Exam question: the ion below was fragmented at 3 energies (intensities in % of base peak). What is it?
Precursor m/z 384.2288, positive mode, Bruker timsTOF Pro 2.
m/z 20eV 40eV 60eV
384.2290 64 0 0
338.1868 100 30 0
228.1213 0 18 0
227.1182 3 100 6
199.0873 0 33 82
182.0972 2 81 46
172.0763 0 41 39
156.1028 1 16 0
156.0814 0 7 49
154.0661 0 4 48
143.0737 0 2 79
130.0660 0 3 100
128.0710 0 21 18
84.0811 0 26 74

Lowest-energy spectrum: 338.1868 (C20H24N3O2+) on top. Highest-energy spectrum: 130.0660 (C9H8N+) on top.
ADDUCT	[M+H]+
FRAGMENTS	338.1868 C20H24N3O2+, 227.1182 C14H15N2O+, 199.0873 C12H11N2O+, 182.0972 C13H12N+, 156.1028 C8H14NO2+, 156.0814 C11H10N+, 154.0661 C11H8N+, 143.0737 C10H9N+
FORMULA	C22H29N3O3
SMILES	CCOC(=O)N1CCCC(C(=O)N2CCC(c3c[nH]c4ccccc34)CC2)C1
